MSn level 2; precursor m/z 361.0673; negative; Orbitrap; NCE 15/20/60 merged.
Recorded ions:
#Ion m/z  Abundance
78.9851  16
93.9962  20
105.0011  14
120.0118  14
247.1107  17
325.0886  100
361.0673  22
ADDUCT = [M+Cl]-
NEUTRAL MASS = 326.0970
FORMULA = C11H22N2O5S2
FRAGMENTS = 325.0886 C11H21N2O5S2-, 247.1107 C10H19N2O3S-, 93.9962 CH4NO2S-
NEUTRAL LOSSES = ClH (hydrogen chloride) to 325.0886
GROUPS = methoxy, sulfonamide, piperidine
SMILES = COC1(CNS(=O)(=O)C2CC2)CCN(S(C)(=O)=O)CC1
